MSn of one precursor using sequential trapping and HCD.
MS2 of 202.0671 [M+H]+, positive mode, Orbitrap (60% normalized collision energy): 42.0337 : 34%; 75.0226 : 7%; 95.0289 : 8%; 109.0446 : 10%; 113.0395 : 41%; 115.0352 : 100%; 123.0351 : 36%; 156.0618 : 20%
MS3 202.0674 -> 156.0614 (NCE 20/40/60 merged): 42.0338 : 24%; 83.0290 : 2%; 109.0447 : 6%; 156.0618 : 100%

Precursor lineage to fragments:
C9H10F2NO2+ -(CH2O2)-> C8H8F2N+
What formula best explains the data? C9H9F2NO2
Output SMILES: CNC(C(=O)O)c1cc(F)ccc1F
